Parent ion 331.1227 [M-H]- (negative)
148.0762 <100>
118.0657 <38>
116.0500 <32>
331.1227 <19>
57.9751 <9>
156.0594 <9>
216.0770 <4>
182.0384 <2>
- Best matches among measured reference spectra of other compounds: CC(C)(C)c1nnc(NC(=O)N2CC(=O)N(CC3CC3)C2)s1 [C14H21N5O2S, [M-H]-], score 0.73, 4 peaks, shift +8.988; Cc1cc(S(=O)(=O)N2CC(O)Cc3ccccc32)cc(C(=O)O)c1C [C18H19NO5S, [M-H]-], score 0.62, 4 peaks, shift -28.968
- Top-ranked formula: C16H20N4O2S
- Predicted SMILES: CCCCc1nnc(NC(=O)N2CC(CO)c3ccccc32)s1
- Instrument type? Orbitrap ID-X
- Collision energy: NCE 30%
